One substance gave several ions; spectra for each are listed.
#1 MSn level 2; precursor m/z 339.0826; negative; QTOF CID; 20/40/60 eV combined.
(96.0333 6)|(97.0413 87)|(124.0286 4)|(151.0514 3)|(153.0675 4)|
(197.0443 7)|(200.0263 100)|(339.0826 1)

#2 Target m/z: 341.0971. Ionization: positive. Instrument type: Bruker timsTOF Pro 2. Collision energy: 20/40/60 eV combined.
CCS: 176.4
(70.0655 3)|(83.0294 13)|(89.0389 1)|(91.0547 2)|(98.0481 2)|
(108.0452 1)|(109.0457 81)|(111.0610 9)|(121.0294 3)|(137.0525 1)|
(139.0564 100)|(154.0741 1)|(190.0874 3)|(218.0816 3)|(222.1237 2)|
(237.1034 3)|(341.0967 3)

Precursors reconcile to 340.0899 from 339.0826 as [M-H]-, 340.0898 from 341.0971 as [M+H]+.
formula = C15H17FN2O4S
fragments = from the [M+H]+ precursor, 139.0564 C8H8FO+, 111.0610 C7H8F+, 109.0457 C7H6F+, 83.0294 C5H4F+
name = 2-[(5-fluoro-2-methoxyphenyl)methanesulfinyl]-N-(3-methyl-1,2-oxazol-5-yl)propanamide
smiles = COc1ccc(F)cc1CS(=O)C(C)C(=O)Nc1cc(C)no1
